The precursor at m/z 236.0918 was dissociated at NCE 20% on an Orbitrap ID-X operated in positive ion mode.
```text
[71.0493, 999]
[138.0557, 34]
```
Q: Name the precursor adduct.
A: [M+H]+
Q: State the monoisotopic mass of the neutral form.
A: 235.0845
Q: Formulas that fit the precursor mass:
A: C12H13NO4 (+0.3 ppm), C7H14ClN5O2 (+3.9 ppm), C9H14FNO5 (-4.6 ppm), C6H14N5O3P (+4.7 ppm); 5 CHNOPSFCl formulas within 5 ppm
Q: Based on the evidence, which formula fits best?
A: C12H13NO4
Q: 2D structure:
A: O=C(O)c1cccc(NC(=O)C2CCCO2)c1
